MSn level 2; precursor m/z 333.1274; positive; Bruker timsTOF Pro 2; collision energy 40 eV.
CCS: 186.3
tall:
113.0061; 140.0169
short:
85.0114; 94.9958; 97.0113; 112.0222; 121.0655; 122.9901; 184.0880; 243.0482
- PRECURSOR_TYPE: [M+H]+
- Suggest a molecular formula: C17H20N2O3S
- Tentative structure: COc1cccc(C2CN(Cc3cc(C(N)=O)cs3)CCO2)c1
